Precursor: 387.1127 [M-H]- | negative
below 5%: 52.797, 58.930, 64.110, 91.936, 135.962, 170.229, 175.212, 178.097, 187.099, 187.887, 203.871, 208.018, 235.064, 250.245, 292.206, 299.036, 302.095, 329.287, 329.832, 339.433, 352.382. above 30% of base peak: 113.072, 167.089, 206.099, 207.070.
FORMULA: C20H21ClN2O4
PRECURSOR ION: C20H20ClN2O4-
GROUPS: carboxylic acid; amide; benzene ring; aryl chloride
SMILES: CC(=O)NCCN(C(=O)c1cc(-c2ccccc2)ccc1Cl)C(C)C(=O)O
NAME: 2-(1-{4-chloro-[1,1'-biphenyl]-3-yl}-N-(2-acetamidoethyl)formamido)propanoic acid
INSTRUMENT: Bruker timsTOF Pro 2
COLLISION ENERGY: 60 eV
CCS: 190.2
